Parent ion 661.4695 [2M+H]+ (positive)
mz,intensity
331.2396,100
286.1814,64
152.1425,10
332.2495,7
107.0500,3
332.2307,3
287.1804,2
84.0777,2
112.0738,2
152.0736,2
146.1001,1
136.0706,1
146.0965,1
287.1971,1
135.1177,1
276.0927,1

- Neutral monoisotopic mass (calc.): 330.2307
- Elemental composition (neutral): C20H30N2O2
- PRECURSOR_FORMULA: C40H61N4O4+
- Annotate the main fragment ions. 331.2396 C20H31N2O2+; 286.1814 C18H24NO2+; 152.1425 C10H18N+
- Any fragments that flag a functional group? 107.0500 = hydroxybenzyl
- What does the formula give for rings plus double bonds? 7
- Inferred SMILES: CN(C)C1CCC2(CC1)CCN(C(=O)Cc1ccc(O)cc1)CC2
- Which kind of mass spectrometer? Bruker timsTOF Pro 2
- Energy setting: 60 eV
- Collision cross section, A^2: 250.4
